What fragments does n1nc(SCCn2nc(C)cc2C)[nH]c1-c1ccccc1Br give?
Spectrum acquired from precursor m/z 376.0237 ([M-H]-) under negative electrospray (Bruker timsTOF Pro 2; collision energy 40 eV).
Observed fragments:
78.920 = 0.260 Br-
95.062 = 0.612 C5H7N2-
142.042 = 0.037 C8H4N3-
221.966 = 0.109
224.925 = 0.098
252.935 = 0.021 C8H4BrN3S-
253.940 = 1.000 C8H5BrN3S-
279.954 = 0.363
280.953 = 0.029
Ion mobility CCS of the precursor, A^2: 182.1
